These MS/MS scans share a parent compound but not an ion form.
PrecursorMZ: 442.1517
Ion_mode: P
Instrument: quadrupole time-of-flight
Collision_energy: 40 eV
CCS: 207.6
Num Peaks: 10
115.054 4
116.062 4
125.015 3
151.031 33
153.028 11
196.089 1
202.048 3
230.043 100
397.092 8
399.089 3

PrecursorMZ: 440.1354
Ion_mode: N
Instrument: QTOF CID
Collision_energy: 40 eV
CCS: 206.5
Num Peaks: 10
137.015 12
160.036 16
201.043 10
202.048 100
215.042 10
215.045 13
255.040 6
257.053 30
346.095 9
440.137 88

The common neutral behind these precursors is 441.1444 from 442.1517 as [M+H]+, 441.1427 from 440.1354 as [M-H]-.
{"formula": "C21H23ClF3N3O2", "fragments": "from the [M-H]- precursor, 202.048 C9H7F3NO-; 160.036 C7H5F3N-", "name": "N-[2-(4-chlorophenyl)-3-(dimethylamino)propyl]-3-acetamido-5-(trifluoromethyl)benzamide", "smiles": "CC(=O)Nc1cc(C(=O)NCC(CN(C)C)c2ccc(Cl)cc2)cc(C(F)(F)F)c1"}
